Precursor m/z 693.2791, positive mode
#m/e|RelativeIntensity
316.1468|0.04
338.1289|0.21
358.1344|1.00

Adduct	[2M+Na]+
Formula	C17H19F2N3O2
Instrument	Bruker timsTOF Pro 2
Collision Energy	40 eV
Ccs	255.2
